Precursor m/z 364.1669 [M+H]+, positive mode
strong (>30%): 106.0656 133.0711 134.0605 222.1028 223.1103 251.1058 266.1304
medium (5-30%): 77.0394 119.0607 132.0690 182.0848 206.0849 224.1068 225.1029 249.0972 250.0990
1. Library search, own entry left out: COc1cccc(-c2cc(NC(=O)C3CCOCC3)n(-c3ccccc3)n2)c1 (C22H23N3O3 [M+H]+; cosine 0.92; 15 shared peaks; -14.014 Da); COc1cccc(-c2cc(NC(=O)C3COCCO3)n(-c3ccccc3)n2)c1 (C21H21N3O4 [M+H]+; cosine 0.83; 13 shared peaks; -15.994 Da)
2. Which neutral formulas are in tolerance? C14H27ClN5O2P (+1.5 ppm), C14H21N9OS (+1.8 ppm), C21H21N3O3 (+3.7 ppm); 65 CHNOPSFCl formulas within 10 ppm
3. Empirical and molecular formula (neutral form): C21H21N3O3
4. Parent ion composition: C21H22N3O3+
5. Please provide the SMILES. C1(C(=O)Nc2cc(-c3cccc(OC)c3)nn2-c2ccccc2)CCCO1
6. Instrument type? Bruker timsTOF Pro 2
7. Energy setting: 60 eV
